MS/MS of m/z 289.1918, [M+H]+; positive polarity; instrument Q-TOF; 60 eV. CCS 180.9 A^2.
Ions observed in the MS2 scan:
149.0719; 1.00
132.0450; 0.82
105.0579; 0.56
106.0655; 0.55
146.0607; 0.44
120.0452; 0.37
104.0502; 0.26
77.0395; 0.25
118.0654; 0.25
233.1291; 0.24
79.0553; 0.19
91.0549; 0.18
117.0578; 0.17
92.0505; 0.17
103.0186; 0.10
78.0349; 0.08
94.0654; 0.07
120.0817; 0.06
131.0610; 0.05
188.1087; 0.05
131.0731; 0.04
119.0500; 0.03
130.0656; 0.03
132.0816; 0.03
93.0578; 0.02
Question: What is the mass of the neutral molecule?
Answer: 288.1838
Question: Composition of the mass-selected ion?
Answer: C17H25N2O2+
Question: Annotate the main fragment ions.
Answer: 149.0719 C8H9N2O+; 132.0450 C8H6NO+; 105.0579 C7H7N+
Question: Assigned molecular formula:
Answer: C17H24N2O2
Question: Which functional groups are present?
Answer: amide, aniline nitrogen, benzene ring, piperidine
Question: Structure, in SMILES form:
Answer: O=C(NC1CCCOC1)c1ccc(N2CCCCC2)cc1
